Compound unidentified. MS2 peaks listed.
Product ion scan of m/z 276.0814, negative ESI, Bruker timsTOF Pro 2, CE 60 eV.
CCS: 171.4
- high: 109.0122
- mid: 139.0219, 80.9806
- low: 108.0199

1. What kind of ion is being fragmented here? [M-H]-
2. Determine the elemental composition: C13H15N3O2S
3. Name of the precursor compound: N-(1-ethyl-1H-pyrazol-4-yl)-4H,6H,7H-thieno[3,2-c]pyran-2-carboxamide
4. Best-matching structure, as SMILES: CCn1cc(NC(=O)c2cc3c(s2)CCOC3)cn1
